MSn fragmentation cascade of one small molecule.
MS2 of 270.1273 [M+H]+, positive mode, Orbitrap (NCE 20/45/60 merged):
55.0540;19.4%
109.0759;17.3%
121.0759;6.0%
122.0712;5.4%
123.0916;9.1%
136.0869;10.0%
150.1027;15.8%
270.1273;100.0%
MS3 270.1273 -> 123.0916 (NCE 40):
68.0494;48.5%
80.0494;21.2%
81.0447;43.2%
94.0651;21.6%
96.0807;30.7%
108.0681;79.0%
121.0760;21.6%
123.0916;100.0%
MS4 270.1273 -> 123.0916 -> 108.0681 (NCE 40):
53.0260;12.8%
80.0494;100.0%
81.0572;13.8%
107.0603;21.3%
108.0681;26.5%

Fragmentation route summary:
C12H20N3O2S+ -(C5H9NO2S)-> C7H11N2+ -(CH3)-> C6H8N2+
Formula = C12H19N3O2S
Smiles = C=CCCS(=O)(=O)N1CCCc2c(cnn2C)C1
